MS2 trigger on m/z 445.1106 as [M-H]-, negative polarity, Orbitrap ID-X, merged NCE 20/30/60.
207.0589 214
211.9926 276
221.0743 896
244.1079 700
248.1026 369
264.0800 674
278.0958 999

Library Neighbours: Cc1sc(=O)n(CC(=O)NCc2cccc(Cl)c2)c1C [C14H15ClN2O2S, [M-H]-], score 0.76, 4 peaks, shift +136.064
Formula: C21H23ClN4O3S
Precursor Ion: C21H22ClN4O3S-
Smiles: CCCc1cnc2c(c1SCC(=O)NCc1ccccc1Cl)c(=O)n(C)c(=O)n2C
